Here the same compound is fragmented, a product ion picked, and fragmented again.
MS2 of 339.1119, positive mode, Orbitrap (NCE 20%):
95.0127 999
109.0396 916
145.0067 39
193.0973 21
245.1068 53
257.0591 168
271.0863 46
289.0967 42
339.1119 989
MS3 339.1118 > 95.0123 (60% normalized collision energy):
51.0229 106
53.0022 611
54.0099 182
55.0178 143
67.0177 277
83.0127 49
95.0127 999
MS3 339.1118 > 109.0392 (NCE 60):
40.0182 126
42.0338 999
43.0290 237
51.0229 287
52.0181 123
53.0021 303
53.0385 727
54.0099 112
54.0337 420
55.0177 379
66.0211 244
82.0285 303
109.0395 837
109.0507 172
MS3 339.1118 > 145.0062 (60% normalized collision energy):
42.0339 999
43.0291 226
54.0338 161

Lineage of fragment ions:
C14H19N4O4S+ -(C9H16N4O2S)-> C5H3O2+
C14H19N4O4S+ -(C10H14N2O2)-> C4H5N2O2S+
Q: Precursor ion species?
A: [M+H]+
Q: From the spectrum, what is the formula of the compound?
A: C14H18N4O4S
Q: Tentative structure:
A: C1CN(C(=O)c2ccco2)CCCN1S(=O)(=O)c1cnn(C)c1
